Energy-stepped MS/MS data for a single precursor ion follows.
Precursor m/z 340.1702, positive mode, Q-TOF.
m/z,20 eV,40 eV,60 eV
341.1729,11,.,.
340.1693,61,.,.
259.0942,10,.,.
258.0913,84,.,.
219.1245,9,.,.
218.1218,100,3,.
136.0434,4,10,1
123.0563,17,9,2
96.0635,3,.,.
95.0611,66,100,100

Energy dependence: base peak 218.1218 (C10H20NO2S+) at low CE -> 95.0611 (C5H7N2+) at high CE.
Which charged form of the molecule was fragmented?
[M+H]+
Which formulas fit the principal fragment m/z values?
258.0913 C10H16N3O3S+; 218.1218 C10H20NO2S+; 136.0434 C4H10NO2S+; 123.0563 C6H7N2O+; 95.0611 C5H7N2+
Which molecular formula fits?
C16H25N3O3S
Any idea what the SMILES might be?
Cn1ccc(CC(=O)N(C2CCCCC2)C2CCS(=O)(=O)C2)n1
